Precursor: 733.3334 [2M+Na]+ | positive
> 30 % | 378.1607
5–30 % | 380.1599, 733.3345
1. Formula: C20H25N3OS
2. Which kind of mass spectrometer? Bruker timsTOF Pro 2
3. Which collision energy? 20/40/60 eV combined
4. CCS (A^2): 268.9
